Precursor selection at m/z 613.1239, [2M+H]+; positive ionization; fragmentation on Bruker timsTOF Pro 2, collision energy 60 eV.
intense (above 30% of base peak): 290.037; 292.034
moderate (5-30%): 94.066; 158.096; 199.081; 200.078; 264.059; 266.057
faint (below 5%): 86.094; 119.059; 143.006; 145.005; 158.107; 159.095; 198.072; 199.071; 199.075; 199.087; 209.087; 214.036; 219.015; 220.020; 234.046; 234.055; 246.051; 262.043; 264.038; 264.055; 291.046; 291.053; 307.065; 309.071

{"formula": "C15H12ClFN2O2", "fragments": "264.059 C14H12ClFNO+; 234.055 C15H8NO2+; 143.006 C7H5ClF+; 119.059 C7H7N2+", "smiles": "NC(=O)c1cccc(NC(=O)Cc2c(F)cccc2Cl)c1"}
